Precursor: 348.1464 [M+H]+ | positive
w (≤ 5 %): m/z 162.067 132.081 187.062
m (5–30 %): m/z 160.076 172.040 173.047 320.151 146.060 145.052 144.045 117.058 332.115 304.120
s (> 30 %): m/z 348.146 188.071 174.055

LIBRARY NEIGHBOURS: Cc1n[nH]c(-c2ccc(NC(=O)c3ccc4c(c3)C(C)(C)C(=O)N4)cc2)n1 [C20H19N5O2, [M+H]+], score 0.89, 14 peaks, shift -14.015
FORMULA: C19H17N5O2
FRAGMENTS: 320.151 C18H18N5O+; 188.071 C11H10NO2+; 174.055 C10H8NO2+; 172.040 C10H6NO2+; 160.076 C10H10NO+
GROUPS: amide; lactam; benzene ring
SMILES: CC1(C)C(=O)Nc2ccc(C(=O)Nc3ccc(-n4cncn4)cc3)cc21
NAME: 3,3-dimethyl-2-oxo-N-[4-(1H-1,2,4-triazol-1-yl)phenyl]-2,3-dihydro-1H-indole-5-carboxamide
INSTRUMENT: Bruker timsTOF Pro 2
COLLISION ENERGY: stepped 20/40/60 eV
CCS: 203.6
